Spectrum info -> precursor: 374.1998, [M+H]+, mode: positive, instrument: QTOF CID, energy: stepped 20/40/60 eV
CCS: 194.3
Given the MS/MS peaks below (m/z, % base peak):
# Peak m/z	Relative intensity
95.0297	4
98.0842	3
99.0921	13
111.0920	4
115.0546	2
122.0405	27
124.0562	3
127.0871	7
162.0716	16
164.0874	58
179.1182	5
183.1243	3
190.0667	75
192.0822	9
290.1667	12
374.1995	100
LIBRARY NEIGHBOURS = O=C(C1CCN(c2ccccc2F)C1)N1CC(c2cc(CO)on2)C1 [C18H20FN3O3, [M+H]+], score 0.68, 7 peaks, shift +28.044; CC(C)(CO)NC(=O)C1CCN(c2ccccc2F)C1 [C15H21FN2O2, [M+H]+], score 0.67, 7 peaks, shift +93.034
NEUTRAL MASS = 373.1914
FORMULA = C19H24FN5O2
GROUPS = amide, tertiary amine, aniline nitrogen, benzene ring, piperazine, pyrrolidine, aryl fluoride
SMILES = Fc1ccccc1N1CCC(C(=O)N2CCN(Cc3nc(C)no3)CC2)C1
